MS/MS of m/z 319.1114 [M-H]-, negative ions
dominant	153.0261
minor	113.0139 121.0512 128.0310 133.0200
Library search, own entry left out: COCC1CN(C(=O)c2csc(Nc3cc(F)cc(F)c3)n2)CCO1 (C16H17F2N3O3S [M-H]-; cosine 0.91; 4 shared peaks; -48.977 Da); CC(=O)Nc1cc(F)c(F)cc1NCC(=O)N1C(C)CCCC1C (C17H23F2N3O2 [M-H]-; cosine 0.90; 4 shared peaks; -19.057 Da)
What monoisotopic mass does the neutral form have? 320.1197
Formulas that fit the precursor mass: C14H22FO5P (-0.7 ppm), C10H21N6O2PS (+0.8 ppm), C9H23ClFN4O3P (+2.0 ppm), C14H14F2N6O (-3.2 ppm), C16H17F5O (-4.0 ppm); 29 CHNOPSFCl formulas within 5 ppm
What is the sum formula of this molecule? C14H14F2N6O
Does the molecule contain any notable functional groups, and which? alcohol; aniline nitrogen; benzene ring; pyrazole; pyrimidine; aryl fluoride
Output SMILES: Cn1ncc2c(NCCO)nc(Nc3ccc(F)c(F)c3)nc21
MS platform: Orbitrap ID-X
Collision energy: NCE 60%
